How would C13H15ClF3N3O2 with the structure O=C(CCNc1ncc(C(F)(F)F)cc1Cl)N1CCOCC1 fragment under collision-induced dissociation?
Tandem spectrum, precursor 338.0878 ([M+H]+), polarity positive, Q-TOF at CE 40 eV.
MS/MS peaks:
>30%:
209.0096
5-30%:
197.0096 / 142.0867 / 88.0761
<5%:
251.0202 / 114.0556
Collision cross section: 172.9
